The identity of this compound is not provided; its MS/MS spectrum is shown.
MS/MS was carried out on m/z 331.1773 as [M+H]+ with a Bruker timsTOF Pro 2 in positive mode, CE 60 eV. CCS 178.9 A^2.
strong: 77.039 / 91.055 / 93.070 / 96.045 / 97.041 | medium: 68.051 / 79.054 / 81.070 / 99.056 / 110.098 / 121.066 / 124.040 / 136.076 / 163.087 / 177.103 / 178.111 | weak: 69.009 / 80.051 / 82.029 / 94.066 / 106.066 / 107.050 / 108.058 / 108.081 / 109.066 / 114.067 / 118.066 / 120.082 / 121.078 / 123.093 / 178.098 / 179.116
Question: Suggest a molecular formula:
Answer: C17H22N4O3
Question: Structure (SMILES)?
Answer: CCc1nnc(C23CCCC2CN(C(=O)c2oc(C)nc2C)C3)o1
